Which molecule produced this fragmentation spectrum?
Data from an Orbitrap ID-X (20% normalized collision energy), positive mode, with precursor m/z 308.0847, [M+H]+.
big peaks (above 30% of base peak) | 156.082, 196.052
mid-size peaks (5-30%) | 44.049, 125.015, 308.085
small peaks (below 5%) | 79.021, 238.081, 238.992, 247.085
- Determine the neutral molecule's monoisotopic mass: 307.0775
- Report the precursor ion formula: C16H16ClFNO2+
- What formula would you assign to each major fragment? 196.052 C10H11ClNO+; 156.082 C8H11FNO+; 125.015 C7H6Cl+
- Precursor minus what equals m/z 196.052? C6H5FO
- Elemental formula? C16H15ClFNO2
- Which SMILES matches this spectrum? O=C(Cc1ccc(Cl)cc1)NCCOc1ccc(F)cc1
